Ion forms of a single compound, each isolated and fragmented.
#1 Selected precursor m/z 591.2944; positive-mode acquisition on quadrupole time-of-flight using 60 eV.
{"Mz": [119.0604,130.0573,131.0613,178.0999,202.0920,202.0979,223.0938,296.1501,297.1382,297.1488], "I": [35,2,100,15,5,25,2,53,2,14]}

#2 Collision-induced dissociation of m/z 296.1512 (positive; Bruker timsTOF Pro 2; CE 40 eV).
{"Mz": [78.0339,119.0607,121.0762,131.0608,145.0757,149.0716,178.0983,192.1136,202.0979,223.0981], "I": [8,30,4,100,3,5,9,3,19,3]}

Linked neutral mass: 295.1436 from 591.2944 as [2M+H]+; 295.1439 from 296.1512 as [M+H]+
1. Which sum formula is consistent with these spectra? C16H17N5O
2. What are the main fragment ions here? from the [2M+H]+ precursor, 296.1501 C16H18N5O+; 131.0613 C8H7N2+; 119.0604 C7H7N2+
3. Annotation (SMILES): CN(C)C(=O)c1ccnc(NCc2cnc3ccccn23)c1
